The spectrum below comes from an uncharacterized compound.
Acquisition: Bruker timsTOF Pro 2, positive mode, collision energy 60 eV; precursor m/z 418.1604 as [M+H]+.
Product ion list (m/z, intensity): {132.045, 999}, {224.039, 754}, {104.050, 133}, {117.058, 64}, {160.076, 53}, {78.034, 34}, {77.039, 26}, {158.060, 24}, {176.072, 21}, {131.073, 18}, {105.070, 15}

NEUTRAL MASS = 417.1522
PRECURSOR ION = C21H25FN3O3S+
FRAGMENTS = 224.039 C10H10NO3S+, 132.045 C8H6NO+, 104.050 C7H6N+
DIAGNOSTIC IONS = 77.039 = phenyl
FORMULA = C21H24FN3O3S
RDBE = 11
GROUPS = amide; aniline nitrogen; sulfonamide; benzene ring; piperidine; aryl fluoride
SMILES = O=C(c1ccc(N2CCCS2(=O)=O)cc1)N1CCC(Nc2ccc(F)cc2)CC1
NAME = 2-(4-{4-[(4-fluorophenyl)amino]piperidine-1-carbonyl}phenyl)-1lambda6,2-thiazolidine-1,1-dione
